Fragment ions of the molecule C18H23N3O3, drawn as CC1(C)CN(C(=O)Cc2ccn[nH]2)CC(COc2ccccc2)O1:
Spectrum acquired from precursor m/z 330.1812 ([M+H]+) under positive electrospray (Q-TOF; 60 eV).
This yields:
Tall (> 30 %): 81.045 [C4H5N2+]
Medium (5–30 %): 77.039 [C6H5+]; 105.070 [C8H9+]; 84.081 [C5H10N+]; 79.055 [C6H7+]; 107.050 [C7H7O+]; 103.055 [C8H7+]
Short (≤ 5 %): 109.040 [C5H5N2O+]
